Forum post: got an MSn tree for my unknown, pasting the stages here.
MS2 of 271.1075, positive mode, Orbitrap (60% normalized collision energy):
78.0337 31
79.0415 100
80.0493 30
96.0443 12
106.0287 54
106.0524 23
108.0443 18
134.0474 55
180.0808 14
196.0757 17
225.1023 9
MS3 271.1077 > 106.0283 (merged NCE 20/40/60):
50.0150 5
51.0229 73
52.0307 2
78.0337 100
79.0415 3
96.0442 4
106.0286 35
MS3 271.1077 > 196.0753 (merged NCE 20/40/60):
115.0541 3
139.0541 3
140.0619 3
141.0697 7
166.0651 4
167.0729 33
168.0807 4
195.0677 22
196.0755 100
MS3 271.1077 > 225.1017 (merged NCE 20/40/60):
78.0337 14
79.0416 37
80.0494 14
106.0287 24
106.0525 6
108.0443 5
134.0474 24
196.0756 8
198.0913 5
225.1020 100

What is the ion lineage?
C15H15N2O3+ -(C9H11NO2)-> C6H4NO+
C15H15N2O3+ -(CH2O2)-> C14H13N2O+
ADDUCT: [M+H]+
FORMULA: C15H14N2O3
SMILES: c1ccccc1CC(NC(=O)c1cccnc1)C(=O)O
NAME: 3-phenyl-2-[(pyridin-3-yl)formamido]propanoic acid
